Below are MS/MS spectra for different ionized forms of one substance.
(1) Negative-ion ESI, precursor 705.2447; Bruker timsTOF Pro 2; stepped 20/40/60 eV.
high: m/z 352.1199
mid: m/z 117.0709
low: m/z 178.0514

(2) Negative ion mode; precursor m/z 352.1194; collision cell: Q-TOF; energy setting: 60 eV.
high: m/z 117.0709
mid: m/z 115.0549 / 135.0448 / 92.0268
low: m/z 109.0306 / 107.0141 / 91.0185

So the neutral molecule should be 353.1260 from 705.2447 as [2M-H]-, 353.1267 from 352.1194 as [M-H]-.
Elemental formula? C20H19NO5
Top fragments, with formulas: from the [2M-H]- precursor, 352.1199 C20H18NO5-, 178.0514 C9H8NO3-, 117.0709 C9H9-
Structural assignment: O=C(O)C1CN(C(=O)c2cccc3c2OCCO3)CC1c1ccccc1
